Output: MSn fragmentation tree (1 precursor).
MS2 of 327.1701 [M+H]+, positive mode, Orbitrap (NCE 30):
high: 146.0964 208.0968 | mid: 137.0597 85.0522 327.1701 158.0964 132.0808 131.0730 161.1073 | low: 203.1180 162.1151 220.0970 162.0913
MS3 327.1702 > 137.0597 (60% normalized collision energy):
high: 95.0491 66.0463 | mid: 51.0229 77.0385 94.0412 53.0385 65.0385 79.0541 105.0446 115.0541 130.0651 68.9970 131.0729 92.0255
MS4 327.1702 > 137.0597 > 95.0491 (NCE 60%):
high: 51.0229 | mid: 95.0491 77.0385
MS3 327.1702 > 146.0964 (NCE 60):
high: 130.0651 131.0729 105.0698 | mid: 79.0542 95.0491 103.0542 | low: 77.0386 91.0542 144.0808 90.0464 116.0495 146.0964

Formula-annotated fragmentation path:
C19H23N2O3+ -(C11H14N2O)-> C8H9O2+ -(C2H2O)-> C6H7O+
C19H23N2O3+ -(C9H11NO3)-> C10H12N+
Give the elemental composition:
C19H22N2O3
Deduced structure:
COc1cccc(OCC(=O)N2CCN(C)c3ccccc3C2)c1
